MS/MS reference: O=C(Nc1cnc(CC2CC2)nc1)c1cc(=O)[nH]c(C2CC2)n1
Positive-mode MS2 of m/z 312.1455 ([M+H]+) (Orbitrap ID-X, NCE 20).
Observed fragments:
intense, over 30% at m/z 312.1457 [C16H18N5O2+]; 176.0820 [C9H10N3O+].
moderate, 5 to 30% at m/z 245.1035; 137.0710 [C7H9N2O+].
faint, up to 5% at m/z 231.0880; 202.0975.
